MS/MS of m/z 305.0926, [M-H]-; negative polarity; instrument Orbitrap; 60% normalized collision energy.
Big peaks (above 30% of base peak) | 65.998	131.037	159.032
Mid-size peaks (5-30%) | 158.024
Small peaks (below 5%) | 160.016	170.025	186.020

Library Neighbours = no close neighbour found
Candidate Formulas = C10H15F5N2O3 (-1.3 ppm), C18H14N2O3 (-1.8 ppm), C10H16ClFN6O2 (-2.8 ppm), C13H17F3N2OS (-4.9 ppm); 25 CHNOPSFCl formulas within 5 ppm
Formula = C18H14N2O3
Fragments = 159.032 C9H5NO2-, 158.024 C9H4NO2-, 131.037 C8H5NO-
Rdbe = 13
Smiles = N#CC(=Cc1ccc(O)c(O)c1)C(=O)N1CCc2ccccc21
Name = Tyrphostin AG 528
